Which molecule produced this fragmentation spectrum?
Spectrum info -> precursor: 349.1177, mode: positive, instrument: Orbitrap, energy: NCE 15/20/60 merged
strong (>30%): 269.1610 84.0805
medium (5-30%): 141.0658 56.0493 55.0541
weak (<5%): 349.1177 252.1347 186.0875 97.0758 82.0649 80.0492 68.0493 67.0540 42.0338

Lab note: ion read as [M+H]+, so M = 349.1177 - 1.0073 = 348.1104 Da.
Filtering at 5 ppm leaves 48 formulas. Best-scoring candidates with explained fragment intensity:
C12H20N4O6S +0.2 ppm, 100%
C11H26FN2O3PS2 -0.6 ppm, 93%
C10H22F2N4O3S2 +0.8 ppm, 92%
C9H21FN4O7S -3.1 ppm, 92%
C13H22ClN4O3P -4.0 ppm, 100%
Equal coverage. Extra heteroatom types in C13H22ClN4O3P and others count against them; C12H20N4O6S stands (+0.2 ppm, RDBE 5).
Working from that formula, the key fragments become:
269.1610 C12H21N4O3+, loss of sulfur trioxide (O3S)
141.0658 C6H9N2O2+, loss of C6H12N2O4S
84.0805 C5H10N+, loss of C7H11N3O6S; tetrahydropyridinium (piperidine type)
82.0649 C5H8N+, loss of C7H13N3O6S
68.0493 C4H6N+, loss of C8H15N3O6S
56.0493 C3H6N+, loss of C9H15N3O6S
55.0541 C4H7+, loss of C8H14N4O6S
Possible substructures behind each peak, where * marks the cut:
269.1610 *ON1C(=O)N2CC1CCC2C(=O)NC1CCNCC1
141.0658 *ON1C(=O)N2CC1CCC2*
84.0805 *C1CCNCC1
82.0649 *C1CCNCC1
On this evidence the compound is Relebactam (C12H20N4O6S), SMILES O=C(NC1CCNCC1)C1CCC2CN1C(=O)N2OS(=O)(=O)O.
Chemical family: Organic acids and derivatives > Carboxylic acids and derivatives
